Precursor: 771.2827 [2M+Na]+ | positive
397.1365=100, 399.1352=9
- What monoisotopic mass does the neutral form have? 374.1464
- Which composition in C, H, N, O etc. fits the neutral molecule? C20H23FN2O2S
- Assign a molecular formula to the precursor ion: C40H46F2N4NaO4S2+
- Which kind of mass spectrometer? Bruker timsTOF Pro 2
- Which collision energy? 20/40/60 eV combined
- CCS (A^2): 277.1
